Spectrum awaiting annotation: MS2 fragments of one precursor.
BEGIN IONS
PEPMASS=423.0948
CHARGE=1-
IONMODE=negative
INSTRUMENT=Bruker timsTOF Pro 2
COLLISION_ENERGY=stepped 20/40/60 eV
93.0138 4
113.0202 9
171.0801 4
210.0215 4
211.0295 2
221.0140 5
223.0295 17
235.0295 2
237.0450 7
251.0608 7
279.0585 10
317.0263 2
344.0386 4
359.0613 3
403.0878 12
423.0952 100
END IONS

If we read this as [M-H]-, the neutral should be 423.0948 + 1.0073 = 424.1021 Da.
Taking C18H18F2N4O4S from the 268 candidates at 10 ppm (+0.9 ppm error, RDBE 11).
Fragment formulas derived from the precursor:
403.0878 C18H16FN4O4S-, loss of hydrogen fluoride (FH)
251.0608 C10H11N4O2S-, loss of C8H6F2O2
237.0450 C9H9N4O2S-, loss of C9H8F2O2
223.0295 C8H7N4O2S-, loss of C10H10F2O2
221.0140 C8H5N4O2S-, loss of C10H12F2O2
113.0202 C6H3F2-, loss of C12H14N4O4S
93.0138 C6H2F-, loss of C12H15FN4O4S
Substructures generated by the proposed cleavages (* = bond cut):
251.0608 *CCN(C*)c1nc2cc(S(N)(=O)=O)ccc2[nH]1
113.0202 *c1cc(F)cc(F)c1*
Which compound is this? 2-[2-(2,4-difluoro-6-methoxyphenyl)morpholin-4-yl]-1H-1,3-benzodiazole-5-sulfonamide, C18H18F2N4O4S, SMILES COc1cc(F)cc(F)c1C1CN(c2nc3cc(S(N)(=O)=O)ccc3[nH]2)CCO1.
